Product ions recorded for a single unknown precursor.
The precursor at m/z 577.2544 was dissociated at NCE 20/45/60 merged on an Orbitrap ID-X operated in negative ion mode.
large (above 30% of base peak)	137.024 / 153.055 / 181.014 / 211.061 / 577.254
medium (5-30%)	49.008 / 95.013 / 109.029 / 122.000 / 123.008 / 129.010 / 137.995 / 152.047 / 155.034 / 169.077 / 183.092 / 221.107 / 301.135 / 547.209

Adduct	[M-H]-
Formula	C32H38N2O8
Smiles	COC(=O)C1C2CC3c4[nH]c5ccccc5c4CCN3CC2CC(OC(=O)c2cc(OC)c(OC)c(OC)c2)C1OC
Name	Deserpidine
Main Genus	Rauvolfia
